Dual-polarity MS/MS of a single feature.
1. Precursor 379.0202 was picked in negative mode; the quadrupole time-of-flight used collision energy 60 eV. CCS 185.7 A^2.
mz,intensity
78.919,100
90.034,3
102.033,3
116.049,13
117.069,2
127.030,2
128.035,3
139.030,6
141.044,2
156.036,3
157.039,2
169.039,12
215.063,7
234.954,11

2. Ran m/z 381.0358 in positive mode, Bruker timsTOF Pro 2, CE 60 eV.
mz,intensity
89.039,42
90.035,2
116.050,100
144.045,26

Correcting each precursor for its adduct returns 380.0275 from 379.0202 as [M-H]-, 380.0285 from 381.0358 as [M+H]+.
Formula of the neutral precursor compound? C18H13BrN4O
Formula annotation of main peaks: from the [M-H]- precursor, 169.039 C10H5N2O-, 139.030 C9H3N2-, 116.049 C8H6N-, 78.919 Br-
Predicted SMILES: Cc1cc(C#N)ccc1C(=O)Nc1cnn(-c2ccccc2Br)c1
Compound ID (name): N-[1-(2-bromophenyl)-1H-pyrazol-4-yl]-4-cyano-2-methylbenzamide
